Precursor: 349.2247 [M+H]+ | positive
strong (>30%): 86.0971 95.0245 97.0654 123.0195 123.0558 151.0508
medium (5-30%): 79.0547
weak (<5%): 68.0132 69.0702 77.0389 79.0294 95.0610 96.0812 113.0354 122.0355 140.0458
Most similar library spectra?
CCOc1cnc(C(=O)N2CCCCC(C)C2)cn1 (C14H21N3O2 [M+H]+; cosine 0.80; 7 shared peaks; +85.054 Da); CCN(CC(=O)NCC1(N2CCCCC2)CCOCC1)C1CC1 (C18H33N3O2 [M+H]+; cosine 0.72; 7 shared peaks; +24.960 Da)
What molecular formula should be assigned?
C18H28N4O3
Ion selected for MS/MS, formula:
C18H29N4O3+
Fragment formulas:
151.0508 C7H7N2O2+; 123.0558 C6H7N2O+; 123.0195 C5H3N2O2+; 97.0654 C6H9O+; 95.0245 C4H3N2O+; 86.0971 C5H12N+; 79.0547 C6H7+; 77.0389 C6H5+
Substructure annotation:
amide, tertiary amine, piperidine
Structure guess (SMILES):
CCOc1cnc(C(=O)NCC2(N3CCCCC3)CCOCC2)cn1
Which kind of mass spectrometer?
Bruker timsTOF Pro 2
Energy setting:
60 eV
CCS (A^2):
186.9
